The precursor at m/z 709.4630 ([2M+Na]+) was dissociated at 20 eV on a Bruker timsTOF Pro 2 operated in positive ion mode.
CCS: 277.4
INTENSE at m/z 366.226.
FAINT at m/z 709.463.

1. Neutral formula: C19H29N5O
